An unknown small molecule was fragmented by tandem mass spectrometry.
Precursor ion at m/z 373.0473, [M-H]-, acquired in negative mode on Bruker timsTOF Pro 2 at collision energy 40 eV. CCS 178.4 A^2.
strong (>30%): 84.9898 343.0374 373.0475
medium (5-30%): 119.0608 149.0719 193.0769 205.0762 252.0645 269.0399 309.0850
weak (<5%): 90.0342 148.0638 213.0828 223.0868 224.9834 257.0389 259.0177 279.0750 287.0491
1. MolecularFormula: C15H13F3N2O4S
2. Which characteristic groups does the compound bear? aniline nitrogen, sulfonamide, benzene ring, pyridine, trifluoromethyl
3. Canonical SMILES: O=S(=O)(Nc1cnc2c(c1)COCC2)c1cccc(OC(F)(F)F)c1
4. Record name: N-{5H,7H,8H-pyrano[4,3-b]pyridin-3-yl}-3-(trifluoromethoxy)benzene-1-sulfonamide
